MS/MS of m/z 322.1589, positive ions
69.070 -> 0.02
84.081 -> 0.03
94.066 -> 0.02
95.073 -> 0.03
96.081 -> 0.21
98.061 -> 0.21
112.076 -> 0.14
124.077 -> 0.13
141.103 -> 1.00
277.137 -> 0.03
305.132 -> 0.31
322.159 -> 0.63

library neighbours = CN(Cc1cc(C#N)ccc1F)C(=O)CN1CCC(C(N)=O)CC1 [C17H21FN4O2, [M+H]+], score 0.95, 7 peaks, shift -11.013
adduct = [M+H]+
neutral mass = 321.1511
candidate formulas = C16H23N3O2S (+1.6 ppm), C9H20FN9OS (+6.4 ppm), C8H22ClF2N7O2 (+7.7 ppm), C13H27N3O2S2 (-8.9 ppm), C13H25Cl2N5 (+9.1 ppm); 33 CHNOPSFCl formulas within 10 ppm
formula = C16H23N3O2S
fragments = 305.132 C16H21N2O2S+; 277.137 C15H21N2OS+; 141.103 C7H13N2O+; 124.077 C7H10NO+; 112.076 C6H10NO+; 98.061 C5H8NO+; 96.081 C6H10N+; 95.073 C6H9N+
neutral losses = H3N (ammonia) to 305.132, CH3NO (formamide (or NH3 + CO)) to 277.137
diagnostic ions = 84.081 = tetrahydropyridinium (piperidine type)
smiles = NC(=O)C1CCN(CC(=O)N2CCCC2c2ccsc2)CC1
name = 1-{2-oxo-2-[2-(thiophen-3-yl)pyrrolidin-1-yl]ethyl}piperidine-4-carboxamide
instrument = Bruker timsTOF Pro 2
collision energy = stepped 20/40/60 eV
ccs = 176.8
